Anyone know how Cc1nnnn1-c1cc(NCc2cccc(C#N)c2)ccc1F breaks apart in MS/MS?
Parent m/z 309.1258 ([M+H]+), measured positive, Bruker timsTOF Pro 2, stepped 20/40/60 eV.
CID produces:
       m/e  INTENSITY annotation
    89.039       0.25      C7H5+
    97.032       0.09
   104.037       0.03
   116.050       0.62     C8H6N+
   123.036       0.04
   124.043       0.04
   137.051       0.03
   138.059       0.06
   144.056       0.02    C8H6N3+
   149.051       0.02
   164.062       0.17
   165.070       1.00
   178.077       0.11
   240.093       0.03
   261.113       0.09
   266.109       0.09
   281.120       0.16
   309.126       0.04 C16H14FN6+
CCS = 169.5
